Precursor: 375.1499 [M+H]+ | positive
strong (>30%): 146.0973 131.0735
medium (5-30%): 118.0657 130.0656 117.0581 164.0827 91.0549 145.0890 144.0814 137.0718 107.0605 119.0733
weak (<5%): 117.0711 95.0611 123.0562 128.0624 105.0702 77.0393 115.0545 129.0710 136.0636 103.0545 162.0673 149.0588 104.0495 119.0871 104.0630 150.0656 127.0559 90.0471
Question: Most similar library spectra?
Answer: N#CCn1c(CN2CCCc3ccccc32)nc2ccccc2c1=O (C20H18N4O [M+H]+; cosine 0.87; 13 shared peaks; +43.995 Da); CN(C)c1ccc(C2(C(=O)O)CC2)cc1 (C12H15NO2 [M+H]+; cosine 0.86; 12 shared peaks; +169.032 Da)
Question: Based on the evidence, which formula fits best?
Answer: C18H22N4O3S
Question: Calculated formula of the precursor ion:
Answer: C18H23N4O3S+
Question: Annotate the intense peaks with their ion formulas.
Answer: 146.0973 C10H12N+; 131.0735 C9H9N+; 118.0657 C8H8N+
Question: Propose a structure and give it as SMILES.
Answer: CN1CCCc2ccc(S(=O)(=O)N3CCc4c(ncn(C)c4=O)C3)cc21
Question: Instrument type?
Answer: Bruker timsTOF Pro 2
Question: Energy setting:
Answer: 60 eV
Question: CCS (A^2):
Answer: 174.9
